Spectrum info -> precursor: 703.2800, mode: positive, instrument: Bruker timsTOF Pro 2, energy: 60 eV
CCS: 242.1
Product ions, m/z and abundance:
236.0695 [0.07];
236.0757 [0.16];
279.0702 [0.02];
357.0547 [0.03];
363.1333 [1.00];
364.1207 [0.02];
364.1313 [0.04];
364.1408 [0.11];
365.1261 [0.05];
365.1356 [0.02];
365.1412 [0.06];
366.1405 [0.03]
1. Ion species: [2M+Na]+
2. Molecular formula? C16H24N2O4S
